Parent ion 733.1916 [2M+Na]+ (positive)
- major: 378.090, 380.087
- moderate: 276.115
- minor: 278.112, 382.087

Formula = C17H22ClNO3S
Fragments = 276.115 C16H19ClNO+
Smiles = CS(=O)(=O)CCCC(=O)N1CC2(CCCC2)c2cccc(Cl)c21
Instrument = Bruker timsTOF Pro 2
Collision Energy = 60 eV
Ccs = 257.5
